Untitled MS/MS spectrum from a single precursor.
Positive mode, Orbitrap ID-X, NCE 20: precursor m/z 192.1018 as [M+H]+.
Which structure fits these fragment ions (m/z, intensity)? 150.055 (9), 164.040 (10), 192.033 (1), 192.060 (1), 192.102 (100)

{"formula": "C11H13NO2", "smiles": "O=C(O)c1cccc(N2CCCC2)c1"}
